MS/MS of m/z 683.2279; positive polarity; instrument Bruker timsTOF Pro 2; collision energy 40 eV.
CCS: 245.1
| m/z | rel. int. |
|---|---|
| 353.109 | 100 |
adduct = [2M+Na]+
formula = C15H17F3N2O3
